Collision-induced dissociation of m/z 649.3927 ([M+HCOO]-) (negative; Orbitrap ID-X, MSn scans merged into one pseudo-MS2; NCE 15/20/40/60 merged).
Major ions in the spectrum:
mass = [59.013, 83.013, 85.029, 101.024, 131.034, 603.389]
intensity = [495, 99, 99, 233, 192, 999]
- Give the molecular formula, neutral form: C35H56O8
- Identity: ziyuglycoside II
- Structure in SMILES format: CC1CCC2(C(=O)O)CCC3(C)C(=CCC4C5(C)CCC(OC6OCC(O)C(O)C6O)C(C)(C)C5CCC43C)C2C1(C)O
